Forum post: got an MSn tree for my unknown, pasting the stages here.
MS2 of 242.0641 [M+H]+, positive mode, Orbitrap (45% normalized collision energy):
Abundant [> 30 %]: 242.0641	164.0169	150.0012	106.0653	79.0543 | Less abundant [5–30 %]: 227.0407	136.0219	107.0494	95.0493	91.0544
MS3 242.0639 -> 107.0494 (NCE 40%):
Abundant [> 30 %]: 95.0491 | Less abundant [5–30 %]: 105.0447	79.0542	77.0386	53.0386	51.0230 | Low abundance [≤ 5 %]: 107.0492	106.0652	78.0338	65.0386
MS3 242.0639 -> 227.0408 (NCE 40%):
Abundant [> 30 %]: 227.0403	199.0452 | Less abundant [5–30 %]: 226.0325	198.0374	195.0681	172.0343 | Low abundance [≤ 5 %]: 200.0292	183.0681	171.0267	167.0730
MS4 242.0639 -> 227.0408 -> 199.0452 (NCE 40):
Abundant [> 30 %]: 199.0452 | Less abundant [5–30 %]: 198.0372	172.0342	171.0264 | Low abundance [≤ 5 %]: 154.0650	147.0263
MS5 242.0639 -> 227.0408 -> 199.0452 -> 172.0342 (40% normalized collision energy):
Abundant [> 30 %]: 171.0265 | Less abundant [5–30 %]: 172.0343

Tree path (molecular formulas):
C14H12NOS+ -(CH3)-> C13H9NOS+ -(CO)-> C12H9NS+ -(CHN)-> C11H8S+
Formula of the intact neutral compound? C14H11NOS
Compound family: Organoheterocyclic compounds / Benzothiazoles
Give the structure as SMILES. Cc1ccc(-n2sc3ccccc3c2=O)cc1
Molecule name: PBIT
